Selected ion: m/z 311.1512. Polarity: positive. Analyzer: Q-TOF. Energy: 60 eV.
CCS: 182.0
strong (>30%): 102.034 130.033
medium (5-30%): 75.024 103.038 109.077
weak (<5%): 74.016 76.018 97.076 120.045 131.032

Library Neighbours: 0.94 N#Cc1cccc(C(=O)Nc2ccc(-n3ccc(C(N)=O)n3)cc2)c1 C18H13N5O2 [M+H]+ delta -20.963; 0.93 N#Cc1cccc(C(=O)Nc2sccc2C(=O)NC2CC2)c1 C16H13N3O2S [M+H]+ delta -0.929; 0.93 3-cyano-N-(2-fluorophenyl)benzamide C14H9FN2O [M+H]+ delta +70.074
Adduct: [M+H]+
Formula: C17H18N4O2
Fragments: 109.077 C6H9N2+; 102.034 C7H4N+; 75.024 C6H3+
Smiles: Cc1c(C2OCCC2NC(=O)c2ccc(C#N)cc2)cnn1C
